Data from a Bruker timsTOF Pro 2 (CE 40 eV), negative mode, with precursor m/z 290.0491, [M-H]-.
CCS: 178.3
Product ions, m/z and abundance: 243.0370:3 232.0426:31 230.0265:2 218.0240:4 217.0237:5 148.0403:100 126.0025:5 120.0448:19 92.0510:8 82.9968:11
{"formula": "C14H13NO4S", "smiles": "Cc1cc(OCC(=O)O)ccc1NC(=O)c1cccs1"}
